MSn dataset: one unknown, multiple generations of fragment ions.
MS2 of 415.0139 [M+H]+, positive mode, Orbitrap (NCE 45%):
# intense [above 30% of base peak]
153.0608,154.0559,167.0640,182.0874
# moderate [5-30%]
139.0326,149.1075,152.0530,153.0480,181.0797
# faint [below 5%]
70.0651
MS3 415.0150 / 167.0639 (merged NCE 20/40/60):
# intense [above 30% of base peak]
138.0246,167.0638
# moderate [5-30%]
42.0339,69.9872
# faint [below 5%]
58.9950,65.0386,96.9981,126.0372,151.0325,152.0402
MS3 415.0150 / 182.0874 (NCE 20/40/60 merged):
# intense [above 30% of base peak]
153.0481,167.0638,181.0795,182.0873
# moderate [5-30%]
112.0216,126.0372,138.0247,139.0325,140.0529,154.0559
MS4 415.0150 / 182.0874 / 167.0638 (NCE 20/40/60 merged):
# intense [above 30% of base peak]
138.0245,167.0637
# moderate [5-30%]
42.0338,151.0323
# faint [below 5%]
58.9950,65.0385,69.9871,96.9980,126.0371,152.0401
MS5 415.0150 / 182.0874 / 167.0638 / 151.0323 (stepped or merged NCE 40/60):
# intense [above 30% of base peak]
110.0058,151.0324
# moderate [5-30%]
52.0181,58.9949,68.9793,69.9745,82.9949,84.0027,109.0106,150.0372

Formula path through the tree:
C16H20BrN2O2S2+, minus C8H9BrO2S gives C8H11N2S+
C16H20BrN2O2S2+, minus C7H6BrO2S gives C9H14N2S+, minus CH3 gives C8H11N2S+, minus CH4 gives C7H7N2S+
Identify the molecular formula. C16H19BrN2O2S2
Structure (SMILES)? Cc1ccc(Br)c(S(=O)(=O)N(C)C2CCCc3nc(C)sc32)c1
Identity: 2-bromo-N,5-dimethyl-N-(2-methyl-4,5,6,7-tetrahydro-1,3-benzothiazol-7-yl)benzene-1-sulfonamide
